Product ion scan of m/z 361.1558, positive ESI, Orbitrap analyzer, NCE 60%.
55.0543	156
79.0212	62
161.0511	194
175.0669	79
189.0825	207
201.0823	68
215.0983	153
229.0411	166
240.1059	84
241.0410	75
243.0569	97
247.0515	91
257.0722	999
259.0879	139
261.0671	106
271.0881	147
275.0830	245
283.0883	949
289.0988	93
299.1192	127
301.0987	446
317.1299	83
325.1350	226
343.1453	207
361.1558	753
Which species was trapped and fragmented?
[M+H]+
Mass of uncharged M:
360.1485
Possible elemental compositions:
C19H21FN2O4 (0.0 ppm), C9H19F3N8O4 (+1.1 ppm), C14H30ClFN2OS2 (+3.6 ppm), C20H22F2N2S (+3.7 ppm), C20H17FN6 (-3.7 ppm); 46 CHNOPSFCl formulas within 5 ppm
Which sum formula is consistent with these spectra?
C19H21FN2O4
What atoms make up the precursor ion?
C19H22FN2O4+
Q: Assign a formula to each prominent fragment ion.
301.0987 C16H14FN2O3+; 283.0883 C16H12FN2O2+; 257.0722 C14H10FN2O2+
Double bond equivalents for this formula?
10
Which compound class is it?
Quinoline carboxylic acids
Give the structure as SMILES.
C1CC(O)CCN1c1c(F)cc2c(=O)c(C(=O)O)cn3c2c1CCC3C
So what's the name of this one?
nadifloxacin
